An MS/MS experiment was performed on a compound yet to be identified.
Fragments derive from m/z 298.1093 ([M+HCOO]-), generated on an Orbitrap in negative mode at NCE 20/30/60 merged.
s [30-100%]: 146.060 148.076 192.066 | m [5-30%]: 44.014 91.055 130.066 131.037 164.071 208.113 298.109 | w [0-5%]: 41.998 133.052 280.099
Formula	C16H15NO2
Groups	lactone, secondary amine, benzene ring, morpholine
Smiles	c1ccccc1C1OC(=O)CNC1c1ccccc1
